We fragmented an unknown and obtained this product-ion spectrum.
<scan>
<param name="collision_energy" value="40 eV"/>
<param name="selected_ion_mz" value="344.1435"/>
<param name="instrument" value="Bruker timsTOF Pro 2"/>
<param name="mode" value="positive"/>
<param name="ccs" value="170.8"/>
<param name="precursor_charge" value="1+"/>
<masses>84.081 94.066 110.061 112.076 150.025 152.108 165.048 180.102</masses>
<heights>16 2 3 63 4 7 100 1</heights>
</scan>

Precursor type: [M+H]+. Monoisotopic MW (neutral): 343.1354. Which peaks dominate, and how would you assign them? 165.048 C8H9N2S+; 152.108 C9H14NO+; 150.025 C7H6N2S+; 112.076 C6H10NO+; 84.081 C5H10N+. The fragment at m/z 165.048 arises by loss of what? C10H13NO2. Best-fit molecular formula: C18H21N3O2S. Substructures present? amide; benzene ring; piperidine; thiazole. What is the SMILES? Cn1c(=NC(=O)C2CCN(C(=O)C3CC3)CC2)sc2ccccc21. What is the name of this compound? 1-cyclopropanecarbonyl-N-(3-methyl-2,3-dihydro-1,3-benzothiazol-2-ylidene)piperidine-4-carboxamide.
